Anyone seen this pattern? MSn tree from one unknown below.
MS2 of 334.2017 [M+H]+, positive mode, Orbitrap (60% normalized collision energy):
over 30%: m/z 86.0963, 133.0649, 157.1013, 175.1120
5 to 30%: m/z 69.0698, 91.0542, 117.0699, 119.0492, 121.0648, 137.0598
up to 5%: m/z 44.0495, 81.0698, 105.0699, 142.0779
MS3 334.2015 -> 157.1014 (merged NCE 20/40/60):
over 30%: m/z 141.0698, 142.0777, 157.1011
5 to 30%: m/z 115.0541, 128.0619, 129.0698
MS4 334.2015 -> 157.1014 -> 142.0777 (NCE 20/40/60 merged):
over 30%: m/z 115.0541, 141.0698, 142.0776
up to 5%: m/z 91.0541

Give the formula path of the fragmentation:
C19H28NO4+ -(C7H15NO4)-> C12H13+ -(CH3)-> C11H10+
{"formula": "C19H27NO4", "smiles": "CCC(C)C(NC(=O)Cc1ccc2c(c1)CCC(C)(C)O2)C(=O)O"}
